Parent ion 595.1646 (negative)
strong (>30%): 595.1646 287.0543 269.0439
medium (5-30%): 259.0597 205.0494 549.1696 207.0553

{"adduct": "[M-H]-", "neutral_mass": "596.1741", "formula": "C27H32O15", "fragments": "287.0543 C15H11O6-, 269.0439 C15H9O5-, 259.0597 C14H11O5-", "class": "Phenylpropanoids and polyketides > Flavonoids > Flavonoid glycosides", "smiles": "CC1OC(OCC2OC(Oc3cc(O)cc4c3C(=O)C(O)(Cc3ccc(O)cc3)O4)C(O)C(O)C2O)C(O)C(O)C1O", "instrument": "Orbitrap ID-X", "collision_energy": "20% (normalized)"}
